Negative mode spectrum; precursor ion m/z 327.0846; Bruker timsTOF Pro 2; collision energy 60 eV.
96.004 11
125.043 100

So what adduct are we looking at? [M-H]-
Candidate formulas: C14H20N2O3S2 (+1.0 ppm), C13H16N2O8 (+3.7 ppm), C13H25ClO3S2 (-4.5 ppm), C13H17ClN4O4 (-6.0 ppm), C7H12ClF3N10 (+9.7 ppm); 75 CHNOPSFCl formulas within 10 ppm
Which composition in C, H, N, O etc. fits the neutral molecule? C14H20N2O3S2
Write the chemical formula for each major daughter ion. 96.004 C5H4S-
Functional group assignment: amide, sulfone, thiazole
Predicted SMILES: O=C(NC1CCS(=O)(=O)CC1)c1scnc1C1CCCC1
